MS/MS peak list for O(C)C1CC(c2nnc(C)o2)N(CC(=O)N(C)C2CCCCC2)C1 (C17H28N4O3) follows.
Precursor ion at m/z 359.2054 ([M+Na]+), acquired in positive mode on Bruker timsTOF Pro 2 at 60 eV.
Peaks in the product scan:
80.0497 (999, C5H6N+), 83.0859 (63, C6H11+), 112.0773 (30, C6H10NO+), 112.1139 (20, C7H14N+), 114.0901 (51, C6H12NO+), 126.1267 (35, C8H16N+), 139.0868 (437, C7H11N2O+)
Ion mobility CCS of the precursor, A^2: 189.1
